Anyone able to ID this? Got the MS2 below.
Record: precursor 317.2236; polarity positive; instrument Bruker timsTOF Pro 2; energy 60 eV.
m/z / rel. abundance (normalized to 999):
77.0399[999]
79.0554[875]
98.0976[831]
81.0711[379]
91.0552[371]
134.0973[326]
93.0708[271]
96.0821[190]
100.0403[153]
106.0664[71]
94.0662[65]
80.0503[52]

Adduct [M+H]+ -> M = 317.2236 - 1.0073 = 316.2163 Da
Filtering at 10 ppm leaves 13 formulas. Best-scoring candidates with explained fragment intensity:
C12H28N8S +1.8 ppm, 97%
C19H28N2O2 +3.9 ppm, 100%
C14H26F2N6 -7.5 ppm, 97%
C12H25FN8O +8.8 ppm, 97%
Best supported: C19H28N2O2, mass error +3.9 ppm, RDBE 7.
Product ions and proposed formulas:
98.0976 C6H12N+, loss of C13H17NO2
91.0552 C7H7+, loss of C12H22N2O2
81.0711 C6H9+, loss of C13H20N2O2
79.0554 C6H7+, loss of C13H22N2O2
77.0399 C6H5+, loss of C13H24N2O2
Assign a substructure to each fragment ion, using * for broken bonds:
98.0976 *C1N(*)CC12CCC2
In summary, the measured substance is CC(C)(C)c1cnc(CCC(=O)N2CC3(CCC3)C2C2CC2)o1, of composition C19H28N2O2.
Without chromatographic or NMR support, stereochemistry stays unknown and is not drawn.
